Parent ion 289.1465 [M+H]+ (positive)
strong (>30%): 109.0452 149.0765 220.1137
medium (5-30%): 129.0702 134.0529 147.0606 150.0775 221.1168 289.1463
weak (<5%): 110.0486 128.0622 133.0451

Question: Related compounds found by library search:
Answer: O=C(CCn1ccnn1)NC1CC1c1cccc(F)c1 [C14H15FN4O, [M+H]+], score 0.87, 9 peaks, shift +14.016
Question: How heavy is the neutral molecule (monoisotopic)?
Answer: 288.1386
Question: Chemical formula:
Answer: C15H17FN4O
Question: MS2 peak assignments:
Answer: 220.1137 C13H15FNO+; 149.0765 C10H10F+; 147.0606 C10H8F+; 134.0529 C9H7F+; 109.0452 C7H6F+
Question: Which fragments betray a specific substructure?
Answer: 109.0452 = fluorobenzyl
Question: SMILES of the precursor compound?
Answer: CC1c2cc(F)ccc2CCN1C(=O)CCn1cncn1
Question: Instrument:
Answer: Bruker timsTOF Pro 2
Question: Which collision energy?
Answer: stepped 20/40/60 eV
Question: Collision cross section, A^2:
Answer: 172.8
